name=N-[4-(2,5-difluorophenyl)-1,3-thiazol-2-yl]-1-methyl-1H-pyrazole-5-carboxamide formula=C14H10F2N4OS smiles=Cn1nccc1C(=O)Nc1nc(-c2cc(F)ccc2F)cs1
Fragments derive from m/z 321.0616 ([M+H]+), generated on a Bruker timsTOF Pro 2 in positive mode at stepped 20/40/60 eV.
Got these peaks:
30-100%: 109.0405 [C5H5N2O+]; 239.0094 [C10H5F2N2OS+]; 321.0622 [C14H11F2N4OS+]. 5-30%: 83.0613 [C4H7N2+]; 127.0364; 191.0082; 303.0518 [C14H9F2N4S+]. 0-5%: 170.0004; 171.0076; 211.9982.
CCS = 170.7
